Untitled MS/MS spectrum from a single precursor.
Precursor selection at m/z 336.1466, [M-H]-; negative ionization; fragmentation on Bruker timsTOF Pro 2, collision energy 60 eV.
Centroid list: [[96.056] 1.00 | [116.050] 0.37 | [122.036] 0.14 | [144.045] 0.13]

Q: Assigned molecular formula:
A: C18H19N5O2
Q: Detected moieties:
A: amide, nitrile, benzene ring, pyrazole
Q: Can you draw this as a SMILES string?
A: CC(=O)N1c2ccccc2CC1C(=O)Nc1cc(C)n(CCC#N)n1
